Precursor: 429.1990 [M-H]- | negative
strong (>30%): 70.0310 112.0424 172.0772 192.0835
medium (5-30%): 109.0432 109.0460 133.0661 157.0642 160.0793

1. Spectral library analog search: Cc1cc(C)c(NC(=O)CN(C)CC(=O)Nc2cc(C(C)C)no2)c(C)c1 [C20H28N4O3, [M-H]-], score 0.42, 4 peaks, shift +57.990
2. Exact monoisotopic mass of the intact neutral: 430.2057
3. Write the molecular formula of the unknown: C27H27FN2O2
4. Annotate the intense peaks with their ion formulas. 192.0835 C11H11FNO-, 172.0772 C11H10NO-, 157.0642 C11H9O-, 133.0661 C9H9O-, 109.0460 C7H6F-, 70.0310 C3H4NO-
5. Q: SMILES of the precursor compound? C(CNC(=O)C1CCC(=O)N(Cc2ccccc2)C1c1ccccc1)c1ccc(F)cc1
6. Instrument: Bruker timsTOF Pro 2
7. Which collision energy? 60 eV
8. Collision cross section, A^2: 205.9
